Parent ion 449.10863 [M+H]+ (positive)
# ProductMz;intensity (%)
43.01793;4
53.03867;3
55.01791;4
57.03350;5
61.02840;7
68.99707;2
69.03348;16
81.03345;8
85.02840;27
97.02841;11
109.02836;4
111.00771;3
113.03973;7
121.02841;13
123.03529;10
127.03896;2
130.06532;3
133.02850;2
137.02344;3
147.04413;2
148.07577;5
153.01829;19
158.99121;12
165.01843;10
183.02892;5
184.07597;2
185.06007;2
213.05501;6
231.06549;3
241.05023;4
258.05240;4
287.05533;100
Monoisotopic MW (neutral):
448.1006
Formulas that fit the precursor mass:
C22H24O6S2 (-0.2 ppm), C21H20O11 (+1.8 ppm), C13H24ClF2N6O3PS (-2.5 ppm), C18H12N10O5 (+4.8 ppm); 171 CHNOPSFCl formulas within 5 ppm
Empirical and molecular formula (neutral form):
C21H20O11
What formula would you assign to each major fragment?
287.05533 C15H11O6+, 153.01829 C7H5O4+, 85.02840 C4H5O2+
What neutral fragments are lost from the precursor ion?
C6H10O5 (an anhydrohexose) to 287.05533
Do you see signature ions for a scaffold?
153.01829 = flavonoid A-ring RDA ion (1,3A+)
Class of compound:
Flavonoid glycosides
Give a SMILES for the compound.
OC1C(O)C(CO)OC(Oc2c(-c3ccc(O)cc3)oc3cc(O)cc(O)c3c2=O)C1O
Title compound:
Astragalin
Found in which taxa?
Camellia sinensis, Phaseolus vulgaris, Ginkgo biloba, Humulus lupulus and others
Instrument:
Orbitrap ID-X
Collision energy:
NCE 60
